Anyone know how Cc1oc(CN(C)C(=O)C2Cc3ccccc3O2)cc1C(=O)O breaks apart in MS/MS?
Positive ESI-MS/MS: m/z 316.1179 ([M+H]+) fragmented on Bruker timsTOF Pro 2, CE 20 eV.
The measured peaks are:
mz,intensity
119.0501,6
121.0288,5
139.0397,100
178.0869,12
190.0872,5
